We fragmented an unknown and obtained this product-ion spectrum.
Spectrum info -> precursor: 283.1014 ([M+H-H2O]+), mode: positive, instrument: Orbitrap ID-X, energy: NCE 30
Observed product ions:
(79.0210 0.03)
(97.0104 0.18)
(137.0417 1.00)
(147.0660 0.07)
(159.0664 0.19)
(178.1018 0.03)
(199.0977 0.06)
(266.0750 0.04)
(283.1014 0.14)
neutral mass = 300.1045
formula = C15H16N4OS
rdbe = 10
smiles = C(c1ccsc1)C(C)(O)CNc1ncnc2cnccc12
